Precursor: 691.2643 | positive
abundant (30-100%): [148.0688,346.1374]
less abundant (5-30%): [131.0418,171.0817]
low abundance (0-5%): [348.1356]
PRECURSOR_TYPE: [2M+H]+
Composition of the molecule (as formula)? C18H17F2N3O2
Fragment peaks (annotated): 148.0688 C5H8F2N3+, 131.0418 C5H5F2N2+
Assigned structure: COc1ccc2cccc(CC(=O)NCc3nccn3C(F)F)c2c1
Which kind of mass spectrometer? Bruker timsTOF Pro 2
CE: stepped 20/40/60 eV
CCS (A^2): 235.7
